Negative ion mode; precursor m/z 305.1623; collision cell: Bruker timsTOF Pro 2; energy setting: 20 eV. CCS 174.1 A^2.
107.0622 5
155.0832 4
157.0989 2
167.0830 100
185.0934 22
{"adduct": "[M-H]-", "candidate_formulas": "C15H22N4O3 (+1.3 ppm), C12H23FN4O4 (-2.5 ppm), C10H23ClN8O (+4.1 ppm); 15 CHNOPSFCl formulas within 10 ppm", "formula": "C15H22N4O3", "smiles": "Cc1nccnc1CCNC(=O)CN1CCCCC(O)C1=O"}
